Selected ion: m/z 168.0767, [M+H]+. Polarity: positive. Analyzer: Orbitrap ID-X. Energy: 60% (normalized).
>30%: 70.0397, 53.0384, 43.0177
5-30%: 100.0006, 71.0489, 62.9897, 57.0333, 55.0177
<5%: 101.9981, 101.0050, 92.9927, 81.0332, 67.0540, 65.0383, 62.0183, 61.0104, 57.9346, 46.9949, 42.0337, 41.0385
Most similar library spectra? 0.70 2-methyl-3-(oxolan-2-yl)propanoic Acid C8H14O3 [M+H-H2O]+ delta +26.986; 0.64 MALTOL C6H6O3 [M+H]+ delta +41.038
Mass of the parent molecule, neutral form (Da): 167.0695
Molecular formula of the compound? C7H9N3O2
Best-matching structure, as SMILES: O=C(O)C1CC(n2ccnn2)C1
